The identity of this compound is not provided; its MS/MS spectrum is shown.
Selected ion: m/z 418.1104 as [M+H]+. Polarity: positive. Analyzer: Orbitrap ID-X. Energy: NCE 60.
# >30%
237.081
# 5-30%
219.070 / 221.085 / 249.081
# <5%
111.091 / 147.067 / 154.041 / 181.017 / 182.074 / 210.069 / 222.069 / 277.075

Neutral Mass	417.1026
Precursor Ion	C19H21ClN5O2S+
Fragments	249.081 C11H13N4OS+; 237.081 C10H13N4OS+; 221.085 C10H13N4S+
Formula	C19H20ClN5O2S
Rdbe	12
Groups	amide; aniline nitrogen; benzene ring; piperidine; thiazole; pyrimidine; aryl chloride
Smiles	Cc1ccc(Cl)cc1NC(=O)Cn1cnc2nc(N3CCCCC3)sc2c1=O
